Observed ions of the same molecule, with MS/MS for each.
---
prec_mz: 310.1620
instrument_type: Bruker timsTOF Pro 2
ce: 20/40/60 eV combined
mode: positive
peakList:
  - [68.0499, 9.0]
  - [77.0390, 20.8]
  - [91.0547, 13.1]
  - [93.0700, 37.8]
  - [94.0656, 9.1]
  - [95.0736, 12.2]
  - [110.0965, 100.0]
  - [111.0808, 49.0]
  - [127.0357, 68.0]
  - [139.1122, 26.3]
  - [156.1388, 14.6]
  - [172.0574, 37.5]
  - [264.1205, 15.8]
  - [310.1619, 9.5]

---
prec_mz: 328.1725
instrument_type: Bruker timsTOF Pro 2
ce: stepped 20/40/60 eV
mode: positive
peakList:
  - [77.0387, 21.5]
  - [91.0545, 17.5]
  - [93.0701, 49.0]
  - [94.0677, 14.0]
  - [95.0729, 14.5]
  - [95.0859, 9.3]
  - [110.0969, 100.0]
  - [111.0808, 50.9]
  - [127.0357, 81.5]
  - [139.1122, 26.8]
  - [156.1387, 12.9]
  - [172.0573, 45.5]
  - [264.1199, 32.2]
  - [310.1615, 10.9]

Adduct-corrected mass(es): 327.1653 from 310.1620 as [M+H-H2O]+; 327.1652 from 328.1725 as [M+H]+.
formula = C17H23F2NO3
fragments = from the [M+H-H2O]+ precursor, 172.0574 C8H8F2NO+; 127.0357 C7H5F2+; 111.0808 C7H11O+; 110.0965 C7H12N+; 93.0700 C7H9+
smiles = CCOC1CC(O)(CNC(=O)Cc2c(F)cccc2F)C1(C)C
